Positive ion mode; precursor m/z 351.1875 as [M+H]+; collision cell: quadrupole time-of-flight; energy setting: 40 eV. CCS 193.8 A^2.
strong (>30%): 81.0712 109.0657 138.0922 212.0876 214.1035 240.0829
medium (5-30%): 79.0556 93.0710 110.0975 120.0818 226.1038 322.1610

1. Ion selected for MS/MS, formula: C22H24FN2O+
2. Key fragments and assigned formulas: 214.1035 C14H13FN+, 212.0876 C14H11FN+, 109.0657 C7H9O+
3. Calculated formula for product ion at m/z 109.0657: C7H9O+
4. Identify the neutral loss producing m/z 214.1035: C8H11NO
5. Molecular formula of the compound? C22H23FN2O
6. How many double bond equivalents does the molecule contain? 12
7. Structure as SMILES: Fc1cccc(-c2ccc3c(c2)CCN3C(=O)C2CC23CCNCC3)c1
